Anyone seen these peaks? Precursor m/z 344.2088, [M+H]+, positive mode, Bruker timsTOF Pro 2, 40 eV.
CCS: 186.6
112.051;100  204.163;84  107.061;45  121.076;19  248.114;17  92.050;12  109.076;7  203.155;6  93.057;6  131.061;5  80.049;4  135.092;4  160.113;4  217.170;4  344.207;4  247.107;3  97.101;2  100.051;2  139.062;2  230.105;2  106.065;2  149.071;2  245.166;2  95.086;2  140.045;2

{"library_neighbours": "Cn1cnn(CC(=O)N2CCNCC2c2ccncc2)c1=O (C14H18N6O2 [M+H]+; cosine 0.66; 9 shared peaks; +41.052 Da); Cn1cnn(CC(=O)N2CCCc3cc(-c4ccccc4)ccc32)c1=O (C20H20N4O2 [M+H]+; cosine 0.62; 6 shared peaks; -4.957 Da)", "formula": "C18H25N5O2", "fragments": "248.114 C11H14N5O2+; 204.163 C13H20N2+; 203.155 C13H19N2+; 121.076 C7H9N2+; 112.051 C4H6N3O+; 109.076 C6H9N2+; 107.061 C6H7N2+; 92.050 C6H6N+", "smiles": "c1nn(CC(=O)N(Cc2ccncc2)CC2CCCCC2)c(=O)n1C"}
